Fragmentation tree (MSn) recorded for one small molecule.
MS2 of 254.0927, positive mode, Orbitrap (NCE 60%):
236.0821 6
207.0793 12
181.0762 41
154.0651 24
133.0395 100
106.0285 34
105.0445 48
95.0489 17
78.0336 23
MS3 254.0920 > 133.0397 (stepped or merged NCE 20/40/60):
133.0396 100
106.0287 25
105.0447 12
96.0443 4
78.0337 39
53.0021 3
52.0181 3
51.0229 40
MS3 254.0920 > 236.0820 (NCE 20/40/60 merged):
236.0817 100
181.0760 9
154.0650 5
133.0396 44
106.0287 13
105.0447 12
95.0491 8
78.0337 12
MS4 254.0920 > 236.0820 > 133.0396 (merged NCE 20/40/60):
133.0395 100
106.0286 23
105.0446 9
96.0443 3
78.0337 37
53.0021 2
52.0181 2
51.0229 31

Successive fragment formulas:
C14H12N3O2+ -(H2O)-> C14H10N3O+
1. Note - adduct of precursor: [M+H]+
2. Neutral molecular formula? C14H11N3O2
3. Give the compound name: 4-(1-phenyl-1H-pyrazol-4-yl)-1H-pyrrole-3-carboxylic acid
4. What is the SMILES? O=C(O)c1c[nH]cc1-c1cnn(-c2ccccc2)c1
